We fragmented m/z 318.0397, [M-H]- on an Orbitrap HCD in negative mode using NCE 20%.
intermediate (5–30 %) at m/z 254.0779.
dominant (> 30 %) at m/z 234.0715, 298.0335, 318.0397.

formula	C16H11F2NO2S
fragments	298.0335 C16H9FNO2S-
neutral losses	FH (hydrogen fluoride) to 298.0335
smiles	O=S(=O)(Nc1ccc2ccccc2c1)c1c(F)cccc1F
